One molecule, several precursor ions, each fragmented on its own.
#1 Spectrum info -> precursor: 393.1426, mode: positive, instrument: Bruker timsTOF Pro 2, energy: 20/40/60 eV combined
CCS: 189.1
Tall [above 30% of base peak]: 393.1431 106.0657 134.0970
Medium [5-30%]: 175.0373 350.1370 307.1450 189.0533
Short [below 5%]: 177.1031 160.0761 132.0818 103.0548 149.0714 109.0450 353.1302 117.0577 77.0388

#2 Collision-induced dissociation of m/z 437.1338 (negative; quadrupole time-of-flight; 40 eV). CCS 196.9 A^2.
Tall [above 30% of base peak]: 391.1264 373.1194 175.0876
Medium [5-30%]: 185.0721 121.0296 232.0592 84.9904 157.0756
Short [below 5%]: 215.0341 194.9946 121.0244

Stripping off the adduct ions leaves 392.1353 from 393.1426 as [M+H]+; 392.1356 from 437.1338 as [M+HCOO]-.
- What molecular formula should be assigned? C20H19F3N2O3
- Major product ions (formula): from the [M+HCOO]- precursor, 391.1264 C20H18F3N2O3-; 232.0592 C10H9F3NO2-; 185.0721 C11H9N2O-; 175.0876 C10H11N2O-; 84.9904 CF3O-
- Propose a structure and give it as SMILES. NC(=O)c1cccc2c1CCCN2C(=O)CCc1ccc(OC(F)(F)F)cc1
